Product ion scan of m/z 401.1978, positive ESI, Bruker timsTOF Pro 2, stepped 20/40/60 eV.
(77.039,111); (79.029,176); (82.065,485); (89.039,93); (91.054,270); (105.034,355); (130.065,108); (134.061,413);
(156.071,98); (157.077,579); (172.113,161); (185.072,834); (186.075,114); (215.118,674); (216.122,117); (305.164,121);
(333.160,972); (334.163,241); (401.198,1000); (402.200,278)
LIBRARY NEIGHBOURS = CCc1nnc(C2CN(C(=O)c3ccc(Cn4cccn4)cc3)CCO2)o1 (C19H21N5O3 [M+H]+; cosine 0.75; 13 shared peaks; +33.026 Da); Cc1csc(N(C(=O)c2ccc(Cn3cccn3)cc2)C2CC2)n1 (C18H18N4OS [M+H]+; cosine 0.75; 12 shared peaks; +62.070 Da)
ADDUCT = [M+H]+
CANDIDATE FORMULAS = C19H27F3N4S (-0.8 ppm), C21H25FN4O3 (-1.4 ppm), C24H24N4O2 (+1.5 ppm), C18H34F2O3S2 (-3.0 ppm), C17H29FN6S2 (+6.5 ppm); 96 CHNOPSFCl formulas within 10 ppm
FORMULA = C24H24N4O2
FRAGMENTS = 333.160 C21H21N2O2+, 215.118 C13H15N2O+, 185.072 C11H9N2O+, 157.077 C10H9N2+, 82.065 C5H8N+
DIAGNOSTIC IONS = 105.034 = benzoyl; 91.054 = benzyl/tropylium; 77.039 = phenyl
SMILES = Cc1cccc2nc(C3CCN(C(=O)c4ccc(Cn5cccn5)cc4)CC3)oc12
